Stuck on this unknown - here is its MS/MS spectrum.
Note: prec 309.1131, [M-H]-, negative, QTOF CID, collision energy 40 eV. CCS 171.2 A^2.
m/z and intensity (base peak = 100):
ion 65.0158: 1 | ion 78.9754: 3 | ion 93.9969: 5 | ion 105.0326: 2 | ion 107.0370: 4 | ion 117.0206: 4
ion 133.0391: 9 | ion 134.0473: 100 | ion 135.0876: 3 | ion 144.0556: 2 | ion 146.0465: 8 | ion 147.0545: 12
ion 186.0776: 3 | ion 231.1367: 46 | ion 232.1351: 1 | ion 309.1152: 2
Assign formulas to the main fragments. 231.1367 C11H15N6-; 146.0465 C6H4N5-; 134.0473 C5H4N5-; 117.0206 C5HN4-; 93.9969 CH4NO2S-
What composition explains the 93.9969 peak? CH4NO2S-
So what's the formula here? C12H18N6O2S
Rings/DBs: 7
Key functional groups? aniline nitrogen, sulfonamide, piperidine, pyrazole, pyrimidine
Suggested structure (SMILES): CS(=O)(=O)N1CCC(CNc2ncnc3[nH]ncc23)CC1
